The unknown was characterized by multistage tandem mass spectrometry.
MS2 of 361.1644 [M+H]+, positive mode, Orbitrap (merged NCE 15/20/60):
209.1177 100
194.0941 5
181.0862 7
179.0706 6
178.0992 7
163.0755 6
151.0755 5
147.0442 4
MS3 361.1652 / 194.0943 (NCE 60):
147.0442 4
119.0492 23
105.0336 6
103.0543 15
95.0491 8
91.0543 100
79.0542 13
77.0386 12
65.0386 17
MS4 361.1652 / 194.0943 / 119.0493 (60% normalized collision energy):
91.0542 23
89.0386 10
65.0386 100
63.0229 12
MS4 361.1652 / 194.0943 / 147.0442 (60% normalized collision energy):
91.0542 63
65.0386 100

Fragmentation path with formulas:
C20H25O6+, minus C9H11O3 gives C11H14O3+, minus C3H7O2 gives C8H7O+
C20H25O6+, minus C9H11O3 gives C11H14O3+, minus C2H7O gives C9H7O2+
1. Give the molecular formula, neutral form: C20H24O6
2. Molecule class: Phenylpropanes
3. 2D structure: COc1cc(C=O)ccc1OC(C)Cc1cc(OC)c(OC)c(OC)c1
